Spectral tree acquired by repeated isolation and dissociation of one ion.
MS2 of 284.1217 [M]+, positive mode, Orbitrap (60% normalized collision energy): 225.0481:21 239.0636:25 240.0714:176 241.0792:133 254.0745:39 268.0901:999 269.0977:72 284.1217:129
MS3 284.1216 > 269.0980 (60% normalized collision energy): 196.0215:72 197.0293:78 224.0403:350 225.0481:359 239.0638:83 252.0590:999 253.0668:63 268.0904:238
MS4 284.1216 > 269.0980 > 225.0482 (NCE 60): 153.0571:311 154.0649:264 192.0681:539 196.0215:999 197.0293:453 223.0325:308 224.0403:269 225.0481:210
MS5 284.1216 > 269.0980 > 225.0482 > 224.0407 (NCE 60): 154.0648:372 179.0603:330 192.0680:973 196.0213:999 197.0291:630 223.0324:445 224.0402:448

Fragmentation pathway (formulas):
C16H18N3S+ -(CH3)-> C15H15N3S+ -(C2H6N)-> C13H9N2S+ -(H)-> C13H8N2S+
{"formula": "C16H18N3S+", "smiles": "CN(C)c1ccc2nc3ccc(=[N+](C)C)cc-3sc2c1"}
